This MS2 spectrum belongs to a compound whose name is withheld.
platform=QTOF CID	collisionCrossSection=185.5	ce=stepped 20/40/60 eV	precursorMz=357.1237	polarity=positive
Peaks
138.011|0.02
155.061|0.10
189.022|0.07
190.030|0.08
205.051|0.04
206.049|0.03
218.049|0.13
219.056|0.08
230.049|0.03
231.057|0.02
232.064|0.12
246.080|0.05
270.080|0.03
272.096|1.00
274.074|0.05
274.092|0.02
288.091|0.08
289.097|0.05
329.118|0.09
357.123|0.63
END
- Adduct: [M+H]+
- What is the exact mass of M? 356.1152
- Precursor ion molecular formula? C17H18ClN6O+
- Peak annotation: 288.091 C15H15ClN3O+, 274.074 C14H13ClN3O+, 272.096 C15H15ClN3+, 246.080 C13H13ClN3+, 232.064 C12H11ClN3+, 218.049 C11H9ClN3+, 189.022 C10H6ClN2+, 155.061 C10H7N2+
- Determine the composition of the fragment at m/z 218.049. C11H9ClN3+
- For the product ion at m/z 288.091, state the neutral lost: C2H3N3
- Composition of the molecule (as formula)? C17H17ClN6O
- Compute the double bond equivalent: 12
- Substructures: alcohol, aniline nitrogen, benzene ring, pyrrolidine, pyrimidine, aryl chloride
- 2D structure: OC1(Cn2ccnn2)CCN(c2ccnc(-c3cccc(Cl)c3)n2)C1
